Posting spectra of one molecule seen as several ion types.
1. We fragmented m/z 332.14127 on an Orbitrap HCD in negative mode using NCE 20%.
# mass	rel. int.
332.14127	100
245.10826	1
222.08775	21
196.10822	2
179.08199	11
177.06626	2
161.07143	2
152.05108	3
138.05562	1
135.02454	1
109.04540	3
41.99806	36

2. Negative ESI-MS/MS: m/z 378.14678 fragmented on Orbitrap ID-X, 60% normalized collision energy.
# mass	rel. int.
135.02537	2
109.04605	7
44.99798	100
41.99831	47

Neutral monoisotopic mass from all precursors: 333.1485 from 332.14127 as [M-H]-, 333.1486 from 378.14678 as [M+HCOO]-.
FORMULA: C17H20FN3O3
FRAGMENTS: from the [M+HCOO]- precursor, 109.04605 C7H6F-, 41.99831 CNO-
SMILES: Cc1noc(C2CC(O)C(CNC(=O)Cc3ccc(F)cc3)C2)n1
